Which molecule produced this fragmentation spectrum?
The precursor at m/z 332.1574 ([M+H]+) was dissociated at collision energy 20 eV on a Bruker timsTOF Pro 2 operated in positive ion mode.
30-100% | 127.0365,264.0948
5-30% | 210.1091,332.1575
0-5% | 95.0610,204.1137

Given [M+H]+, one obtains M = 332.1574 - 1.0073 = 331.1501 Da.
Of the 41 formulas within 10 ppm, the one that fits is C18H19F2N3O (+1.5 ppm, RDBE 10).
The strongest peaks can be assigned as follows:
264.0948 C13H12F2N3O+, loss of C5H8
210.1091 C12H14F2N+, loss of C6H6N2O
204.1137 C11H14N3O+, loss of C7H6F2
127.0365 C7H5F2+, loss of C11H15N3O
Correct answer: Cc1cnc(C(=O)N(Cc2c(F)cccc2F)C2CCCC2)cn1 with formula C18H19F2N3O
